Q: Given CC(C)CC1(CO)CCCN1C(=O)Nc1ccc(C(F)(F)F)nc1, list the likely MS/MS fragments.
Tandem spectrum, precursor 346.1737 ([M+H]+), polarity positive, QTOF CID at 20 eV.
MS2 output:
pk 91.055 69
pk 140.144 3
pk 141.128 2
pk 158.155 100
pk 189.028 74
pk 346.175 44
Collision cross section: 178.6
